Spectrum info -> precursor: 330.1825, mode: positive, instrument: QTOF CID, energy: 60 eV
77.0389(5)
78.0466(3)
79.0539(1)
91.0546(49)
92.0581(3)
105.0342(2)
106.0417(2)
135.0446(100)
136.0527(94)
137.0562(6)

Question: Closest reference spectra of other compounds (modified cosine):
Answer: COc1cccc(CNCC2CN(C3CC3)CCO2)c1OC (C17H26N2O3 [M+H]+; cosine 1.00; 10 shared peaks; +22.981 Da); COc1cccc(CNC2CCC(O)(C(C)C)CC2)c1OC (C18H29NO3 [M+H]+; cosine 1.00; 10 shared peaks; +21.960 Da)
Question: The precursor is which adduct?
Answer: [M+H]+
Question: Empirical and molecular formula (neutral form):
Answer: C18H23N3O3
Question: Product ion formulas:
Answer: 135.0446 C8H7O2+, 91.0546 C7H7+, 77.0389 C6H5+
Question: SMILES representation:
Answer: COc1cccc(Cn2nccc2NC(=O)C2CCCC2)c1OC
